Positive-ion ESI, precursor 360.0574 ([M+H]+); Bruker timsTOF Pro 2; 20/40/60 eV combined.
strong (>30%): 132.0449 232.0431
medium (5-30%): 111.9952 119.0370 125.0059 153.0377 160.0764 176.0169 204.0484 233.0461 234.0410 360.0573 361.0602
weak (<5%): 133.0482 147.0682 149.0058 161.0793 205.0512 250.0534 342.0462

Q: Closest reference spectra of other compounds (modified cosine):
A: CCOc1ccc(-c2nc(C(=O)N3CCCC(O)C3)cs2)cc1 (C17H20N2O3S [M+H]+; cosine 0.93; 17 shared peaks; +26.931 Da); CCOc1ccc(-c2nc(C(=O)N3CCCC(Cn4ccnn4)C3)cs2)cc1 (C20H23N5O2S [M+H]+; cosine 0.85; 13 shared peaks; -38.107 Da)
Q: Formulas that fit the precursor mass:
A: C17H14ClN3O2S (+1.7 ppm), C9H9F4N5O6 (+3.4 ppm), C8H13F4NO10 (+7.1 ppm), C12H11F6N3OS (-7.2 ppm); 130 CHNOPSFCl formulas within 10 ppm
Q: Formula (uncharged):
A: C17H14ClN3O2S
Q: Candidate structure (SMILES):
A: CCOc1ccc(-c2nc(C(=O)Nc3ccc(Cl)cn3)cs2)cc1
